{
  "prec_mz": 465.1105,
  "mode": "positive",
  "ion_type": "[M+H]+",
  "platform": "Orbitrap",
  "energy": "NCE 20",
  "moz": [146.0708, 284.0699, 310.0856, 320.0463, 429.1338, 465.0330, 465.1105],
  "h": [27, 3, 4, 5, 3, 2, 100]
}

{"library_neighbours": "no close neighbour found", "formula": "C22H18Cl2N8", "fragments": "429.1338 C22H18ClN8+, 320.0463 C14H12Cl2N5+, 310.0856 C16H13ClN5+, 146.0708 C8H8N3+", "class": "Pyrimidines and pyrimidine derivatives", "smiles": "Cc1cnc(-c2cnc(NCCNc3ccc(C#N)cn3)nc2-c2ccc(Cl)cc2Cl)[nH]1"}
